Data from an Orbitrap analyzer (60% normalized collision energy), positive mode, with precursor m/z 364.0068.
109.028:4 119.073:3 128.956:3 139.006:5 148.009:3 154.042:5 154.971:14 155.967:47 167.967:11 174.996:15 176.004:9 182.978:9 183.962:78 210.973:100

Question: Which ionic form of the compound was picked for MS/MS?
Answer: [M+H-H2O]+
Question: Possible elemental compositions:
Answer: C8H17Cl2N5O4S2 (+0.5 ppm), C16H13Cl2N3O2S (-1.2 ppm), C11H9F6NO5S (-1.2 ppm), C13H8ClN5O7 (-3.0 ppm), C16H9F2NO6S (-4.7 ppm); 86 CHNOPSFCl formulas within 5 ppm
Question: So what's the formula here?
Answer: C16H13Cl2N3O2S
Question: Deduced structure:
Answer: c1(-c2ccc(Cl)s2)[nH]ncc1C(=O)NCC(O)c1cccc(Cl)c1
